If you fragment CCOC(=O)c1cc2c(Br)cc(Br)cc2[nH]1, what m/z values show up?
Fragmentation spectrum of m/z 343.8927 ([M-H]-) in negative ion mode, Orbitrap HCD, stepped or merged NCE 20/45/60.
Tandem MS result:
343.8916 (90)(C11H8Br2NO2-) 315.8607 (9)(C9H4Br2NO2-) 271.8715 (86)(C8H4Br2N-) 191.9450 (4)(C8H3BrN-) 78.9183 (100)(Br-)
